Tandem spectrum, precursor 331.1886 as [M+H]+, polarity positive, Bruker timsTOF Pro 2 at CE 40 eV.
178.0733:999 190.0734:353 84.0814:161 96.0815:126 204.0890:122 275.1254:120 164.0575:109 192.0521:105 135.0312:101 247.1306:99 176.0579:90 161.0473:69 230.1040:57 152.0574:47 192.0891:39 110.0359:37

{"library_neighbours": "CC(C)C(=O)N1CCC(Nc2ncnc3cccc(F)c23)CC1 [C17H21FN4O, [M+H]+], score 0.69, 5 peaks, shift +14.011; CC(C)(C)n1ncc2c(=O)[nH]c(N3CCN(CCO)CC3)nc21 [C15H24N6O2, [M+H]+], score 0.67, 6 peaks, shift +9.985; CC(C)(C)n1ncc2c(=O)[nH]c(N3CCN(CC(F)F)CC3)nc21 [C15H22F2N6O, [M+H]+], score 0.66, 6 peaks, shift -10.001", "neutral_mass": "330.1804", "candidate_formulas": "C21H27FS (-1.3 ppm), C16H22N6O2 (+2.7 ppm), C16H30N2OS2 (+4.1 ppm), C10H24F2N6O4 (-4.2 ppm), C13H26N6O2S (-7.5 ppm); 37 CHNOPSFCl formulas within 10 ppm", "formula": "C16H22N6O2", "fragments": "275.1254 C12H15N6O2+, 204.0890 C9H10N5O+, 192.0521 C7H6N5O2+, 190.0734 C8H8N5O+, 178.0733 C7H8N5O+, 164.0575 C6H6N5O+, 96.0815 C6H10N+, 84.0814 C5H10N+", "smiles": "CC(C)(C)n1ncc2c(=O)[nH]c(N3CCN(C4CC4)C(=O)C3)nc21", "name": "4-{1-tert-butyl-4-oxo-1H,4H,5H-pyrazolo[3,4-d]pyrimidin-6-yl}-1-cyclopropylpiperazin-2-one"}
